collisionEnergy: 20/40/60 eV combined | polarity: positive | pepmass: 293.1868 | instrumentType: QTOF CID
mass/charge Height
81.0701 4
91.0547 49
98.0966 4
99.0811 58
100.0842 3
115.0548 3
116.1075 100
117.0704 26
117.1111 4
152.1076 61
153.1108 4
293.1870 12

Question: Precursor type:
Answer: [M+H]+
Question: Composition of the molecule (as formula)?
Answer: C16H24N2O3
Question: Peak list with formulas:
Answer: 152.1076 C9H14NO+, 117.0704 C9H9+, 116.1075 C6H14NO+, 115.0548 C9H7+, 99.0811 C6H11O+, 98.0966 C6H12N+, 91.0547 C7H7+, 81.0701 C6H9+
Question: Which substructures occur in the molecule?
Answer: alcohol; urea; benzene ring
Question: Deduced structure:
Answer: CC(NC(=O)NC(CO)Cc1ccccc1)C1CCCO1
Question: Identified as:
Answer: 1-[(2S)-1-hydroxy-3-phenylpropan-2-yl]-3-[1-(oxolan-2-yl)ethyl]urea
